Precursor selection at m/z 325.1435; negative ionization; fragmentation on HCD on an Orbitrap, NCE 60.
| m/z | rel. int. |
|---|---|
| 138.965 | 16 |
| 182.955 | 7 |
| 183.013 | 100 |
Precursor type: [M+Cl]-
Which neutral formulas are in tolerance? C15H22N4O2 (-0.6 ppm), C15H30OS2 (+1.0 ppm), C8H22N10S (-3.0 ppm), C10H22F4N4O (+3.9 ppm); 8 CHNOPSFCl formulas within 5 ppm
Deduce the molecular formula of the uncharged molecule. C15H22N4O2
Double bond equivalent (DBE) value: 7
